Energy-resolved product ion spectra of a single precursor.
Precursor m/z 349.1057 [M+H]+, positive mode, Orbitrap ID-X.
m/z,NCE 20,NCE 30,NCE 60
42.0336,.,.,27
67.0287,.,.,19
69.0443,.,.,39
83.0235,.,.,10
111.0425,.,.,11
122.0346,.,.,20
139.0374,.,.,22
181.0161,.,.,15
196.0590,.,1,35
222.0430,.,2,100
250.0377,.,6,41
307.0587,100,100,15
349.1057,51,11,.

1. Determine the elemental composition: C16H17ClN4O3
2. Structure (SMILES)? CC(C)n1c(Oc2ccccc2Cl)nc2c1c(=O)n(C)c(=O)n2C
3. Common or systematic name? 8-(2-chlorophenoxy)-7-isopropyl-1,3-dimethyl-3,7-dihydro-1H-purine-2,6-dione
